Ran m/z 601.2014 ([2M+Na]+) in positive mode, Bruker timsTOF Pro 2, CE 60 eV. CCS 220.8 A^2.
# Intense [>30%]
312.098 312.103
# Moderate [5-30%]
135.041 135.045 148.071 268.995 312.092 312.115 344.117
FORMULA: C14H15N3O4
PRECURSOR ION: C28H30N6NaO8+
SMILES: O=C(Cc1noc(C2COCCO2)n1)Nc1ccccc1
